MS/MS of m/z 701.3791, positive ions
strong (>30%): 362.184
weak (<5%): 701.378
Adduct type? [2M+Na]+. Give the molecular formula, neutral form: C20H25N3O2. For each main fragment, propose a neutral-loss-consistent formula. 362.184 C20H25N3NaO2+. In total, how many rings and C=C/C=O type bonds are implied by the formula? 10. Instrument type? Bruker timsTOF Pro 2. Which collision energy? 20 eV. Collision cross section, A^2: 268.5.
